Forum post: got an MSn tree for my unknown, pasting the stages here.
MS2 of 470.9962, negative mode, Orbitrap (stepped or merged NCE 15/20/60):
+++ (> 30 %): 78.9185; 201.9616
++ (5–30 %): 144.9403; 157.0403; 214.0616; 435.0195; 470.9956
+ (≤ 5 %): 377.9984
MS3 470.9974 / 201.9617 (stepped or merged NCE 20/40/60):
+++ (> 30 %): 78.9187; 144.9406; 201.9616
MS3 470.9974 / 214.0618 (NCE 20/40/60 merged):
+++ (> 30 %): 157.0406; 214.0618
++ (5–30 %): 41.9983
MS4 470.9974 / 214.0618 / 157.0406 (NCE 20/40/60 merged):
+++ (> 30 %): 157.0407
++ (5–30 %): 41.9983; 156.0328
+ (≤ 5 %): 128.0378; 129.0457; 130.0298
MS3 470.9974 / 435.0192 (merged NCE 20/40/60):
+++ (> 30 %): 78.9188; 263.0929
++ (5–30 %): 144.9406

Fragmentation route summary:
C19H13BrClN6O2-, minus C8H5BrClN3 gives C11H8N3O2-, minus C2H3NO gives C9H5N2O-
C19H13BrClN6O2-, minus ClH gives C19H12BrN6O2-
1. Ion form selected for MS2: [M-H]-
2. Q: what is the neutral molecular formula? C19H14BrClN6O2
3. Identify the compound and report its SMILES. CNC(=O)c1cc(C#N)cc(C)c1NC(=O)c1cc(Br)nn1-c1ncccc1Cl
4. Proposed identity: Cyantraniliprole
